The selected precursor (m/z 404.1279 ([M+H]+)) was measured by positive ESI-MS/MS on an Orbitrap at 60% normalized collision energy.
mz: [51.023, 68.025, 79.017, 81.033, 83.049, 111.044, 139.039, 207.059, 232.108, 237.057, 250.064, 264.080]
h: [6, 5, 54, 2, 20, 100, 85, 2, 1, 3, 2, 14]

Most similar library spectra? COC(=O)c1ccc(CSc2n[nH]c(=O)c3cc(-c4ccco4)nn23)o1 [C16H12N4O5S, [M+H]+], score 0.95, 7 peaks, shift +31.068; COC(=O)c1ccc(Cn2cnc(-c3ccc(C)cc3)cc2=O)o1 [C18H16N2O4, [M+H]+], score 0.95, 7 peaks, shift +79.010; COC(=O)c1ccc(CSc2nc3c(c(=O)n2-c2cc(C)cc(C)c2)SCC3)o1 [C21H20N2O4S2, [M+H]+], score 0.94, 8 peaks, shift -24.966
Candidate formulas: C19H27ClFNOS2 (-0.1 ppm), C11H23ClFN7O4S (+0.4 ppm), C19H21N3O5S (+1.1 ppm), C22H18ClN5O (+1.6 ppm), C11H21Cl2F2N9O (-2.0 ppm); 76 CHNOPSFCl formulas within 5 ppm
Determine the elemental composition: C19H21N3O5S
Precursor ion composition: C19H22N3O5S+
Which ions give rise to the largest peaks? 264.080 C12H14N3O2S+; 139.039 C7H7O3+; 111.044 C6H7O2+; 83.049 C5H7O+; 79.017 C5H3O+
Structure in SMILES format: CCCc1cnc2c(c1SCc1ccc(C(=O)OC)o1)c(=O)n(C)c(=O)n2C
